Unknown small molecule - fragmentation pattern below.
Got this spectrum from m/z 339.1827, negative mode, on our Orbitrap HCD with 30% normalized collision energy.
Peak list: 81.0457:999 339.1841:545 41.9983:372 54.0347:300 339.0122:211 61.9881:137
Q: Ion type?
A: [M-H]-
Q: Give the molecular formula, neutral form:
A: C19H24N4O2
Q: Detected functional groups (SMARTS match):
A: amide, benzene ring, pyrazole
Q: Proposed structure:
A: CC(C)CC(=O)N1CCc2cc(CNC(=O)c3ccnn3C)ccc21
Q: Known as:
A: 1-METHYL-N-{[1-(3-METHYLBUTANOYL)-2,3-DIHYDRO-1H-INDOL-5-YL]METHYL}-1H-PYRAZOLE-5-CARBOXAMIDE
